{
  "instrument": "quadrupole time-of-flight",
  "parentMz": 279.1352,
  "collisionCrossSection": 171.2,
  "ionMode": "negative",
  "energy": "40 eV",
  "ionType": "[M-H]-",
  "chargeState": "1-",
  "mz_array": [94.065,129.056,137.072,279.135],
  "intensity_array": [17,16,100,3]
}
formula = C14H20N2O4
fragments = 137.072 C7H9N2O-; 129.056 C6H9O3-; 94.065 C6H8N-
smiles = Cc1ccc(C(=O)NCC2(C(=O)O)CCOCC2)n1C
